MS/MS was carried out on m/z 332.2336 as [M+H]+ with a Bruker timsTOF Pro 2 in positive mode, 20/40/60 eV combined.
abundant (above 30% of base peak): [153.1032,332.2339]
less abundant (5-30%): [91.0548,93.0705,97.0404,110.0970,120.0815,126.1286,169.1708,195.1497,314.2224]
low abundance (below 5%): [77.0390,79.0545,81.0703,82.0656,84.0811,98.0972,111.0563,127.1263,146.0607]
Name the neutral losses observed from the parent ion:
H2O (water) to 314.2224
Which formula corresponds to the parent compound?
C19H29N3O2
SMILES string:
CC(C)N1C2CCC1CN(C(=O)NCc1ccccc1CO)CC2
